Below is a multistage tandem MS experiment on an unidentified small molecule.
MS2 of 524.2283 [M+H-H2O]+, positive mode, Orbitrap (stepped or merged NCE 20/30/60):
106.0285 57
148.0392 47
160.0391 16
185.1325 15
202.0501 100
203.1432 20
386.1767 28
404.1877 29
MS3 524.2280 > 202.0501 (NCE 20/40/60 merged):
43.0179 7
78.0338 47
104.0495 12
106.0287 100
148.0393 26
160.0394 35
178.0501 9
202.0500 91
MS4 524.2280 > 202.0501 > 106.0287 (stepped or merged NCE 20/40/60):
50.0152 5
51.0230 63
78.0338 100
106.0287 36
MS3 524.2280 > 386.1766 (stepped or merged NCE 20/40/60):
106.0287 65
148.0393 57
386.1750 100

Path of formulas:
C29H34NO8+ -(C18H26O5)-> C11H8NO3+
C29H34NO8+ -(C4H10O5)-> C25H24NO3+
Q: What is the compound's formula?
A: C29H35NO9
Q: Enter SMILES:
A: C(C)(=O)OC1CCC2(C)C(CC(O)C3(C)Oc4cc(-c5cccnc5)oc(=O)c4C(O)C23)C1(C)COC(C)=O
Q: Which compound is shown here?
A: 7-deacetylpyripyropene A
Q: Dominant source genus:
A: Aspergillus
